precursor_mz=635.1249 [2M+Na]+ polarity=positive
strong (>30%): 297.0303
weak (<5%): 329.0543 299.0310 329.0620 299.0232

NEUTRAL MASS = 306.0674
FORMULA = C14H14N2O4S
PRECURSOR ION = C28H28N4NaO8S2+
RDBE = 9
SMILES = c1sc(C)nc1CC(=O)Nc1cccc(C(=O)OC)c1O
INSTRUMENT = Bruker timsTOF Pro 2
COLLISION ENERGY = 60 eV
CCS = 239.7
